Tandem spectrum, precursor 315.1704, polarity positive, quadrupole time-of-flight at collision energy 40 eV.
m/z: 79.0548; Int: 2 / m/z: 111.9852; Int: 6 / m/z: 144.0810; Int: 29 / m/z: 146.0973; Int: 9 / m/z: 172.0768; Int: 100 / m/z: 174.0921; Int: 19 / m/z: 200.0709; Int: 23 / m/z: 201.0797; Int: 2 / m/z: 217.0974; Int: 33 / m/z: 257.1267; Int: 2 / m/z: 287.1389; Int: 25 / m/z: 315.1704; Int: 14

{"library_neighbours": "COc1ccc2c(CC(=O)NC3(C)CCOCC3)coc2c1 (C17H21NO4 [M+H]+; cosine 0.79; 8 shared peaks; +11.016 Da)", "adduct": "[M+H]+", "neutral_mass": "314.1630", "candidate_formulas": "C18H22N2O3 (+0.3 ppm), C16H24F2N2S (+0.9 ppm), C15H26ClF3O (+2.2 ppm), C14H28ClFO4 (-9.2 ppm); 36 CHNOPSFCl formulas within 10 ppm", "formula": "C18H22N2O3", "smiles": "Cc1c(C(=O)NC(CO)C2CCC2)c2ccccc2n(C)c1=O"}
